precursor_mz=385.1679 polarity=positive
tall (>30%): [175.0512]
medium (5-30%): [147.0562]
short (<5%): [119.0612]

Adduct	[M+H]+
Candidate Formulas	C14H27Cl2FN6O (-0.3 ppm), C20H21FN4O3 (+2.2 ppm), C14H23F3N4O5 (-3.7 ppm); 96 CHNOPSFCl formulas within 10 ppm
Formula	C20H21FN4O3
Smiles	C1CN(C(=O)c2ccc3c(c2)[nH]c(=O)n3C)CCN1c1ccc(F)c(OC)c1
Instrument	Bruker timsTOF Pro 2
Collision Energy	40 eV
Ccs	200.1
